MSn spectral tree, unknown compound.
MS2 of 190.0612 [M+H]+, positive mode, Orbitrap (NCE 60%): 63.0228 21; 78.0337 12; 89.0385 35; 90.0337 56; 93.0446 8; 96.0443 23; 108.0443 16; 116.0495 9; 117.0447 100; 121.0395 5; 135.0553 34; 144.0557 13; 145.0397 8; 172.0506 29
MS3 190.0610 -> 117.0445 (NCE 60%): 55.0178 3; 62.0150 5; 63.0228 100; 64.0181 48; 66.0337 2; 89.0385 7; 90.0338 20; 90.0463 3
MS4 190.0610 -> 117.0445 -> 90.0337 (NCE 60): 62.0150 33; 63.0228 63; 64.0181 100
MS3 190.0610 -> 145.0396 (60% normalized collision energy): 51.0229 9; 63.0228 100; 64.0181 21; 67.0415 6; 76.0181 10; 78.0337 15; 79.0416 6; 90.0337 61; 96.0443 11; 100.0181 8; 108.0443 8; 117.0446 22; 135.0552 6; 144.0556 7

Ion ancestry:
C9H8N3O2+ -(CH3NO)-> C8H5N2O+
Formula: C9H7N3O2
Name: 2-(1H-pyrazol-1-yl)pyridine-3-carboxylic acid
Smiles: O=C(O)c1cccnc1-n1cccn1
